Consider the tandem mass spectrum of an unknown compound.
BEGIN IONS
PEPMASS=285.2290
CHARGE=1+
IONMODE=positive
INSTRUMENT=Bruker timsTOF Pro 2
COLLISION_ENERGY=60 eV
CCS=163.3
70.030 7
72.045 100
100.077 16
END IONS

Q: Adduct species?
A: [M+H]+
Q: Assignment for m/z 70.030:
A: C3H4NO+
Q: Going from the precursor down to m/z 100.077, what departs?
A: C9H19N3O
Q: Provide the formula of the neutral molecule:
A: C14H28N4O2
Q: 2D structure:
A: CCN(CC)C(=O)N1CCN(C(=O)N(CC)CC)CC1
Q: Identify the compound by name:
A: N1,N1,N4,N4-tetraethylpiperazine-1,4-dicarboxamide
